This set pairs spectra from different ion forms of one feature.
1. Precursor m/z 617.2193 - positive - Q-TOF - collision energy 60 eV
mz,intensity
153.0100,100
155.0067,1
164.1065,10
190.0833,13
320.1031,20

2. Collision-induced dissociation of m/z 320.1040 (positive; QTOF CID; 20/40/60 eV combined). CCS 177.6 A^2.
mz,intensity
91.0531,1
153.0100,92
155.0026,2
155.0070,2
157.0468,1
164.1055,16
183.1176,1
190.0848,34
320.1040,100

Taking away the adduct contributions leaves 297.1150 from 617.2193 as [2M+Na]+; 297.1148 from 320.1040 as [M+Na]+.
1. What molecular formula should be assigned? C13H19N3O3S
2. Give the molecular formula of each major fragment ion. from the [2M+Na]+ precursor, 190.0833 C9H13NNaO2+, 153.0100 C4H6N2NaOS+
3. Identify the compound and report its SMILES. C1CCC(C2(NC(=O)Nc3ncc(OC)s3)CC2)OC1
